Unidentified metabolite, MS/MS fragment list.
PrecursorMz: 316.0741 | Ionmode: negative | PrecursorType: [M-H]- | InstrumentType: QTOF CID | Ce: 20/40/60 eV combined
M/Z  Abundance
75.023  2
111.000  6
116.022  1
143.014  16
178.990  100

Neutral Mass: 317.0819
Formula: C17H16ClNO3
Rdbe: 10
Groups: amide; benzene ring; aryl chloride
Name: 6-chloro-N-(dicyclopropylmethyl)-4-oxo-4H-chromene-2-carboxamide
Smiles: O=C(NC(C1CC1)C1CC1)c1cc(=O)c2cc(Cl)ccc2o1
